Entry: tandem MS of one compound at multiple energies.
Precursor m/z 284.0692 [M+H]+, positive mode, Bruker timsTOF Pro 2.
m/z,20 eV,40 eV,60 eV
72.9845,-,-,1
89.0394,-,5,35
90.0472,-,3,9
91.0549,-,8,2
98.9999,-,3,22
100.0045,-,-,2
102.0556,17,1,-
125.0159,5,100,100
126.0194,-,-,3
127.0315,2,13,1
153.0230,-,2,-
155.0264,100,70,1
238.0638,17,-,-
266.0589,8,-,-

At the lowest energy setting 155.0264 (C8H8ClO+) is the base peak; at the highest, 125.0159 (C7H6Cl+) is.
1. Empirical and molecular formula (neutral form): C13H14ClNO4
2. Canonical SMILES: O=C(O)C1(NC(=O)Cc2cc(Cl)ccc2OC)CC1
